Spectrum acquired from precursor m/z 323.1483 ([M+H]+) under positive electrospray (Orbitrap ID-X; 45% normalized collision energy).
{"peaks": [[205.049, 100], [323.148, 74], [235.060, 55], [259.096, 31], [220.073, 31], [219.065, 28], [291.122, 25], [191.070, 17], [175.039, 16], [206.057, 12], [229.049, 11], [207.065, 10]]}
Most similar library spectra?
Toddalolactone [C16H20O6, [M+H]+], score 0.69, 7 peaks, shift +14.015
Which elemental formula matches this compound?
C17H22O6
Unsaturation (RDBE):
7
Anyone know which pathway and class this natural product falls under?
Shikimates and Phenylpropanoids / Coumarins
What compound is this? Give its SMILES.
COc1cc2oc(=O)ccc2c(OC)c1CC(O)C(C)(C)OC
Name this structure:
6-[(2S)-2-hydroxy-3-methoxy-3-methylbutyl]-5,7-dimethoxychromen-2-one
Taxonomic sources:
Toddalia asiatica
